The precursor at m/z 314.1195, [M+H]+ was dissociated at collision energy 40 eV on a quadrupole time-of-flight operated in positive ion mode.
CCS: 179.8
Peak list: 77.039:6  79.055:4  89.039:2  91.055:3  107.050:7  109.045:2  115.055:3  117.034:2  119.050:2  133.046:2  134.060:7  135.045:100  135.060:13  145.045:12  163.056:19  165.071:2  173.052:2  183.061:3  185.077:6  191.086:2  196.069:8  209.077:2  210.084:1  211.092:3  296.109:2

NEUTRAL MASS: 313.1114
PRECURSOR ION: C18H17FNO3+
FRAGMENTS: 163.056 C10H8FO+; 145.045 C10H6F+; 135.060 C9H8F+
FORMULA: C18H16FNO3
RDBE: 11
GROUPS: carboxylic acid; amide; benzene ring; aryl fluoride
SMILES: O=C(NCc1cccc(C(=O)O)c1)C1CC1c1ccc(F)cc1
